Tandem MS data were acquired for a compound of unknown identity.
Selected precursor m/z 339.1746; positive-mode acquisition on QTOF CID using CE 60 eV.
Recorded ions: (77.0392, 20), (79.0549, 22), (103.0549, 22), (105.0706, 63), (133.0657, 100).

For [M+H]+ the neutral molecule weighs 339.1746 - 1.0073 = 338.1673.
Mass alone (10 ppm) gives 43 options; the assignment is C17H26N2O3S, error +2.7 ppm, RDBE 6.
Sub-formulas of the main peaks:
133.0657 C9H9O+, loss of C8H18N2O2S
105.0706 C8H9+, loss of C9H18N2O3S
103.0549 C8H7+, loss of C9H20N2O3S
79.0549 C6H7+, loss of C11H20N2O3S
77.0392 C6H5+, loss of C11H22N2O3S; phenyl
Fragmentation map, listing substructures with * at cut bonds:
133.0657 *Cc1cccc2c1OCC2
Taken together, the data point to CS(=O)(=O)NCCC1CCCCN1Cc1cccc2c1OCC2 (C17H26N2O3S).
